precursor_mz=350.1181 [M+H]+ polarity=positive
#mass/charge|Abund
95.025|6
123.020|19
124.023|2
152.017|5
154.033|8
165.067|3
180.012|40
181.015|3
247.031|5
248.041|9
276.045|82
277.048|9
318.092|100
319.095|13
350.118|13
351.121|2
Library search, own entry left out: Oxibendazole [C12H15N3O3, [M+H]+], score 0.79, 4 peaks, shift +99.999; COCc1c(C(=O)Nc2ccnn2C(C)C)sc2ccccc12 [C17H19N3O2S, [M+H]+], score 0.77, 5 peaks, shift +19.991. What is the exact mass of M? 349.1096. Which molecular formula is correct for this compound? C16H19N3O4S. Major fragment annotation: 318.092 C15H16N3O3S+; 276.045 C12H10N3O3S+; 180.012 C8H6NO2S+; 154.033 C7H8NOS+; 123.020 C5H3N2O2+. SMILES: CCCn1nc(C(=O)Nc2sc(C)c(C)c2C(=O)OC)ccc1=O. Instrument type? Bruker timsTOF Pro 2. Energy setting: 20/40/60 eV combined.
